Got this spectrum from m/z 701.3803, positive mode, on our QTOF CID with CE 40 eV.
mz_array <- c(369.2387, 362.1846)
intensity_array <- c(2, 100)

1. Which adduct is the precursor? [2M+Na]+
2. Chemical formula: C20H25N3O2
3. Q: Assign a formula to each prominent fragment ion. 362.1846 C20H25N3NaO2+
